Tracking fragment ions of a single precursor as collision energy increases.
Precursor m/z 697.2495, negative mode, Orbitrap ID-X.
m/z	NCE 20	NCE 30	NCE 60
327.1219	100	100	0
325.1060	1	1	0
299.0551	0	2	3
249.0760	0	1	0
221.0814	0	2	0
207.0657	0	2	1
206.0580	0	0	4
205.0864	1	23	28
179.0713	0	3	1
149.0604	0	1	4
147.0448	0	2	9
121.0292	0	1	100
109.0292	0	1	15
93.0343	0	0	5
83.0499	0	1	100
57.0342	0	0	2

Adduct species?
[M-H]-
Fragment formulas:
205.0864 C12H13O3-; 121.0292 C7H5O2-; 109.0292 C6H5O2-; 83.0499 C5H7O-
Proposed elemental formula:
C36H42O14
What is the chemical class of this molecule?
Diarylheptanoids / Linear diarylheptanoids
Tentative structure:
COc1ccc(C=CC(=O)OCC2OC(OC(CCc3ccc(O)c(O)c3)CC(=O)CCc3ccc(O)c(O)c3)C(O)C(O)C2O)cc1OC
